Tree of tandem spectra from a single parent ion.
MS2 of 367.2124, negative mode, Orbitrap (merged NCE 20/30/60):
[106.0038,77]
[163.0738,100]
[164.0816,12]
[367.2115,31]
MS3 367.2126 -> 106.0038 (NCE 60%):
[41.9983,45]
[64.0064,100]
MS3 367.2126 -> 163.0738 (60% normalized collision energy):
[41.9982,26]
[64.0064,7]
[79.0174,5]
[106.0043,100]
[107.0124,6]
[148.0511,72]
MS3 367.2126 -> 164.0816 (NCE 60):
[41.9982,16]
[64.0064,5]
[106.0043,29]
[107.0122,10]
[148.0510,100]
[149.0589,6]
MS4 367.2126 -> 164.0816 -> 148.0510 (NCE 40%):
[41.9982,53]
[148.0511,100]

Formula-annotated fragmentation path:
C21H27N4O2- -(C17H27NO)-> C4N3O-
adduct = [M-H]-
formula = C21H28N4O2
smiles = Cc1ccc(C(CNc2oc(C(C)(C)C)nc2C#N)N2CCOCC2)cc1
name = 2-tert-butyl-5-{[2-(4-methylphenyl)-2-(morpholin-4-yl)ethyl]amino}-1,3-oxazole-4-carbonitrile
